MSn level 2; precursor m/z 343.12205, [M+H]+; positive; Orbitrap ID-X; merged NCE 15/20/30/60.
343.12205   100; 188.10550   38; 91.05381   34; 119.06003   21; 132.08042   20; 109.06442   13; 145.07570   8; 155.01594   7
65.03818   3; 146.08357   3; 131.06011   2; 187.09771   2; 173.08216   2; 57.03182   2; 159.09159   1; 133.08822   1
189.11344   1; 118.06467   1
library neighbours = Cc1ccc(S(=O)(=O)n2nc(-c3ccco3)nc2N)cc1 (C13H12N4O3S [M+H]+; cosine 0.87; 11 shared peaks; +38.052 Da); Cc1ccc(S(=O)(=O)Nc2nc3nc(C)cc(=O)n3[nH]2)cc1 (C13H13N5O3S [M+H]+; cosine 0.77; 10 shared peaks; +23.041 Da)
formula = C17H18N4O2S
precursor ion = C17H19N4O2S+
rdbe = 11
groups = benzene ring
name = 3-(3,4-DIMETHYLPHENYL)-1-(4-METHYLBENZENESULFONYL)-1H-1,2,4-TRIAZOL-5-AMINE
smiles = Cc1ccc(S(=O)(=O)n2nc(-c3ccc(C)c(C)c3)nc2N)cc1
